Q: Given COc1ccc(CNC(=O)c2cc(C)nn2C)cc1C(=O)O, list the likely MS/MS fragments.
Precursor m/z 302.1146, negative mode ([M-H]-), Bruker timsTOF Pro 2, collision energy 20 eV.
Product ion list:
faint | 213.0910,256.1096
moderate | 119.0507,258.1251
intense | 138.0673,228.1142
